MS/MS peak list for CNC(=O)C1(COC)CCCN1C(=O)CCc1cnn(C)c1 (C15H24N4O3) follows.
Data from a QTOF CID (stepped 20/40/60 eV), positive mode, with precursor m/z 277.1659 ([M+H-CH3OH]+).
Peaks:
82.064:22 95.060:24 114.092:100 277.168:6
